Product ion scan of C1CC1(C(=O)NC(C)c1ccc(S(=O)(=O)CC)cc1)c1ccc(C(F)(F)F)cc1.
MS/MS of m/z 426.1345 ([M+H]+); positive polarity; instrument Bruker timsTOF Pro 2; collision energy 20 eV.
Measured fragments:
**30-100%** 197.063 [C10H13O2S+],230.079 [C11H11F3NO+],406.129 [C21H22F2NO3S+],426.135 [C21H23F3NO3S+]
**5-30%** 121.065
**0-5%** 159.042 [C8H6F3+],167.067,187.073 [C10H10F3+],210.073 [C11H10F2NO+]
Collision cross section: 205.3
